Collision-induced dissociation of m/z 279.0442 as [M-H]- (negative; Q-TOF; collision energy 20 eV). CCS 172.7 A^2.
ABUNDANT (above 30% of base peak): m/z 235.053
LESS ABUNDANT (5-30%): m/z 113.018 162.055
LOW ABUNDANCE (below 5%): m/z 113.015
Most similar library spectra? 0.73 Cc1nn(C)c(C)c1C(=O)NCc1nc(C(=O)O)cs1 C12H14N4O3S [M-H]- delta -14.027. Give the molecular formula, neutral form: C12H12N2O4S. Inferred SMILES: n1c(C(=O)O)csc1CNC(=O)c1oc(C)cc1C. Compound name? 2-{[(3,5-dimethylfuran-2-yl)formamido]methyl}-1,3-thiazole-4-carboxylic acid.
